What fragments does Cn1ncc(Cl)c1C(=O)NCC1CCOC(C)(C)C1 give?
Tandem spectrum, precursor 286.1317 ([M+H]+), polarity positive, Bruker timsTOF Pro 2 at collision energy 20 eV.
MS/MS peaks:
109.102:54[C8H13+] 126.128:14[C8H16N+] 127.112:15[C8H15O+] 143.001:100[C5H4ClN2O+] 160.028:29[C5H7ClN3O+] 172.028:43[C6H7ClN3O+] 268.122:26[C13H19ClN3O+] 286.133:18[C13H21ClN3O2+]
CCS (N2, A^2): 162.2
